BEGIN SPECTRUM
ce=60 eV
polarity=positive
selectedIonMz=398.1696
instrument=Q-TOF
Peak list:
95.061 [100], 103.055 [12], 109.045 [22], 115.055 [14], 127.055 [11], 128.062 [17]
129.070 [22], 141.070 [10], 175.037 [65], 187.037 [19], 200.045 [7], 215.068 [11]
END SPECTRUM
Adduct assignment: [M+H]+
Suggest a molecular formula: C19H22F3N3O3
Best-matching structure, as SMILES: Cn1cc(CCC(=O)NC2(c3cccc(OC(F)(F)F)c3)CCOCC2)cn1
Any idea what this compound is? 3-(1-methyl-1H-pyrazol-4-yl)-N-{4-[3-(trifluoromethoxy)phenyl]oxan-4-yl}propanamide
